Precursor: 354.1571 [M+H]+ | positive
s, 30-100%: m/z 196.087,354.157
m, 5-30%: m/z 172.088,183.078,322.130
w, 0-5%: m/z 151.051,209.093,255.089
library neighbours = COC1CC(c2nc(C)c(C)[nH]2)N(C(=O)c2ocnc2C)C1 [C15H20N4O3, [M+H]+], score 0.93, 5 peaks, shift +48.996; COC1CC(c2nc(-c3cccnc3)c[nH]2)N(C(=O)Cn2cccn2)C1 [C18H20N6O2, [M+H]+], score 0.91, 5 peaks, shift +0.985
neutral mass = 353.1488
formula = C18H19N5O3
fragments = 322.130 C17H16N5O2+, 196.087 C12H10N3+, 183.078 C8H11N2O3+, 172.088 C10H10N3+
smiles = COC1CC(c2nc(-c3cccnc3)c[nH]2)N(C(=O)c2ocnc2C)C1
instrument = Bruker timsTOF Pro 2
collision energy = 20 eV
ccs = 186.2
